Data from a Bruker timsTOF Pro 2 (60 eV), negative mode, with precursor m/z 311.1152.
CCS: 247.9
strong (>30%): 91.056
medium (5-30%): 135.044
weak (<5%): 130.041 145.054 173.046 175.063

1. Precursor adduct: [M-H]-
2. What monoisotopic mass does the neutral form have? 312.1222
3. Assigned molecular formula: C16H16N4O3
4. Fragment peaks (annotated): 175.063 C8H7N4O-; 135.044 C8H7O2-; 91.056 C7H7-
5. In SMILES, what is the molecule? Cc1ccccc1C(=O)OCCc1c(C)[nH]c2ncnn2c1=O
